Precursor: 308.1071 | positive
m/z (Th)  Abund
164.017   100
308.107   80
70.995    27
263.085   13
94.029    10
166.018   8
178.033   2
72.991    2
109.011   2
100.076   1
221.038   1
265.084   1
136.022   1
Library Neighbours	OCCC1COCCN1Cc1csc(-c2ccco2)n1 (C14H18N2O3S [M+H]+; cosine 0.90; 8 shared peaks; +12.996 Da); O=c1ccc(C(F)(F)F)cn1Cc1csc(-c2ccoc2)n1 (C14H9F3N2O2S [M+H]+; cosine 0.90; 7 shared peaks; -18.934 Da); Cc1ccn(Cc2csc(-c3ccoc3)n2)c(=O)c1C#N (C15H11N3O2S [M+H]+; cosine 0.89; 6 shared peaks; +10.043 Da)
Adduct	[M+H]+
Formula	C14H17N3O3S
Precursor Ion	C14H18N3O3S+
Fragments	263.085 C13H15N2O2S+; 166.018 C7H6N2OS+; 164.017 C8H6NOS+; 94.029 C5H4NO+
Groups	amide, tertiary amine, morpholine, furan, thiazole
Smiles	CC1CN(Cc2csc(-c3ccoc3)n2)CC(C(N)=O)O1
Instrument	Bruker timsTOF Pro 2
Collision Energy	20/40/60 eV combined
Ccs	165.2
